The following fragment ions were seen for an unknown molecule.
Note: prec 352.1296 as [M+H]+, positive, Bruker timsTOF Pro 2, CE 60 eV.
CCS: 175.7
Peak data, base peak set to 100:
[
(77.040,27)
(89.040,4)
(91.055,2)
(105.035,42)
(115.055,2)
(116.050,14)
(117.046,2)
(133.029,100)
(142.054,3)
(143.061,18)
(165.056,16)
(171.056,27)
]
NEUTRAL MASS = 351.1219
PRECURSOR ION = C19H18N3O4+
FRAGMENTS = 133.029 C8H5O2+, 105.035 C7H5O+, 77.040 C6H5+
DIAGNOSTIC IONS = 105.035 = benzoyl; 77.040 = phenyl
FORMULA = C19H17N3O4
RDBE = 13
GROUPS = carboxylic acid; amide; methoxy; benzene ring; pyrazole
SMILES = COc1ccc(CNC(=O)c2ccc(-n3cccn3)cc2)cc1C(=O)O
NAME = 2-methoxy-5-({[4-(1H-pyrazol-1-yl)phenyl]formamido}methyl)benzoic acid
